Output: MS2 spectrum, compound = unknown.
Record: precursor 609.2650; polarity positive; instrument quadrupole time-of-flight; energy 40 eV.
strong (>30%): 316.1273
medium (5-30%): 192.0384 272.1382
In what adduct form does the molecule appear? [2M+Na]+. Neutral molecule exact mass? 293.1376. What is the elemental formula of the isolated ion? C28H38N6NaO8+. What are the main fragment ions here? 316.1273 C14H19N3NaO4+, 192.0384 C6H7N3NaO3+. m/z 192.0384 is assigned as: C6H7N3NaO3+. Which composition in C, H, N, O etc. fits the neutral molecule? C14H19N3O4. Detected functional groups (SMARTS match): amide. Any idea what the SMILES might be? Cc1nn(CC(=O)N2CC3(CCCO3)C2C2CC2)c(=O)o1.
